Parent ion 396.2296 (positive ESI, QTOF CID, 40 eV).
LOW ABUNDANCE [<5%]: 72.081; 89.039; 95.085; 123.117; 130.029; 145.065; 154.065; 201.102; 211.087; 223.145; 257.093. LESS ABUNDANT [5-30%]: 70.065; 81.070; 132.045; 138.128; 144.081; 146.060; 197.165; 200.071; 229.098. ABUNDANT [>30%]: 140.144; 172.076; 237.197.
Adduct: [M+H]+
Formula: C23H29N3O3
Smiles: CC1CCN(C(=O)CNC(=O)C2c3ccccc3C(=O)N2C2CC2)CC12CCC2
